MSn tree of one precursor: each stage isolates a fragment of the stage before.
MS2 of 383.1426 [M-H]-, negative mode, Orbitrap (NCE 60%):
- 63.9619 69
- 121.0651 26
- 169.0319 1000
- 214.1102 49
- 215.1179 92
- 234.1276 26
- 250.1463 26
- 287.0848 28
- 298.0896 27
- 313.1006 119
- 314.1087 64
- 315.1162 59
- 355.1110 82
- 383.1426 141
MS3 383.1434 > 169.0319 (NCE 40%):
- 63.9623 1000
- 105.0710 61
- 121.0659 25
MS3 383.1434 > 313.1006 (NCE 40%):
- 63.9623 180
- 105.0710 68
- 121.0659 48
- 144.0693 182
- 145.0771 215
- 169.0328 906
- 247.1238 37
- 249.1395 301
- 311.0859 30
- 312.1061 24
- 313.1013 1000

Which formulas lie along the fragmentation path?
C21H23N2O3S- -(C13H14N2O)-> C8H9O2S-
C21H23N2O3S- -(C4H6O)-> C17H17N2O2S-
- Composition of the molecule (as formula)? C21H24N2O3S
- Propose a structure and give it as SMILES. Cc1ccc(S(=O)(=O)Nc2ccc3c(c2)CCCN3C(=O)C2CC2)cc1C
